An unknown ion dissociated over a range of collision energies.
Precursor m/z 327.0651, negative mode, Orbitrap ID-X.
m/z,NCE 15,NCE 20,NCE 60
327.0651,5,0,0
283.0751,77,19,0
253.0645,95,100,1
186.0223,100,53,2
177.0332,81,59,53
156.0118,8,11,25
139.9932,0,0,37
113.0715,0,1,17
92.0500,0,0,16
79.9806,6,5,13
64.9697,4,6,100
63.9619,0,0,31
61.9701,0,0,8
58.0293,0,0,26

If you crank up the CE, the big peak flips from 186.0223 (C7H8NO3S-) to 64.9697 (HO2S-).
What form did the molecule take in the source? [M-H]-
Give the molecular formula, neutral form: C13H16N2O6S
Connectivity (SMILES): O=S(=O)(NC1CC(=O)N(C)C1)c1ccc(OC)c(C(=O)O)c1
